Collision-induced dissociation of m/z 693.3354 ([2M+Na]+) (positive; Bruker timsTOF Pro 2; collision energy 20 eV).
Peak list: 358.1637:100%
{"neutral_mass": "335.1733", "formula": "C18H25NO5", "precursor_ion": "C36H50N2NaO10+", "fragments": "358.1637 C18H25NNaO5+"}
